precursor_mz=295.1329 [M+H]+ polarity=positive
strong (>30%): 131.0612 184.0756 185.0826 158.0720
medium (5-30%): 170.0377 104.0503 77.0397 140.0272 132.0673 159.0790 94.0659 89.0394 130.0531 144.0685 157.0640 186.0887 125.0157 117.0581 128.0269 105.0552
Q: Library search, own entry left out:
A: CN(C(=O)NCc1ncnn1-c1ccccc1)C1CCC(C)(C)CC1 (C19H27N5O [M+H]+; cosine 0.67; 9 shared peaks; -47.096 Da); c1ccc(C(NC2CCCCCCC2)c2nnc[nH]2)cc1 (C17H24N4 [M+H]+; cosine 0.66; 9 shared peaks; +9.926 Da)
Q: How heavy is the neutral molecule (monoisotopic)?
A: 294.1247
Q: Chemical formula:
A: C14H19ClN4O
Q: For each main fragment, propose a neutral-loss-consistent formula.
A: 185.0826 C10H9N4+; 170.0377 C8H9ClNO+; 104.0503 C7H6N+
Q: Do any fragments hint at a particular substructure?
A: 125.0157 = chlorobenzyl, 77.0397 = phenyl
Q: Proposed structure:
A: CC(C)(C)n1ncnc1CNc1cc(CO)ccc1Cl
Q: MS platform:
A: Bruker timsTOF Pro 2
Q: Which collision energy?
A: 60 eV
Q: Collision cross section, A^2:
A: 167.4
